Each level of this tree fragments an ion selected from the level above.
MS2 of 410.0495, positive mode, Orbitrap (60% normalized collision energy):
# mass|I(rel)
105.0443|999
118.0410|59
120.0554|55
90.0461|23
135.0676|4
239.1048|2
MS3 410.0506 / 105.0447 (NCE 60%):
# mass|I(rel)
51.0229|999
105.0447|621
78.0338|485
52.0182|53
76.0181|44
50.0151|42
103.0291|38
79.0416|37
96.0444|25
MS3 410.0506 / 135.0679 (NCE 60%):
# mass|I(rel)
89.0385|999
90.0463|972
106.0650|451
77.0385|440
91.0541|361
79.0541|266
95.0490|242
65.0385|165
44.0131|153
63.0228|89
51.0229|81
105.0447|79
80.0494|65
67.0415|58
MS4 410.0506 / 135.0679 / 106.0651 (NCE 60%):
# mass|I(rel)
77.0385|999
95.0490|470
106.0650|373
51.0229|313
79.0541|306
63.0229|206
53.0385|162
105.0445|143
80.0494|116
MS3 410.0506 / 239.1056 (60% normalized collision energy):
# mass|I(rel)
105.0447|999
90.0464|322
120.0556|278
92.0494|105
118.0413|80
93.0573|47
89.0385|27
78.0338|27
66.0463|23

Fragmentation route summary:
C20H17BrN3O2+, minus C14H12BrNO2 gives C6H5N2+
C20H17BrN3O2+, minus C12H8BrN2O gives C8H9NO+, minus CHO gives C7H8N+
1. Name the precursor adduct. [M+H]+
2. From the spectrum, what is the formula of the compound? C20H16BrN3O2
3. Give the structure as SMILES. O=C(NN=Cc1ccncc1)c1ccc(COc2ccccc2Br)cc1
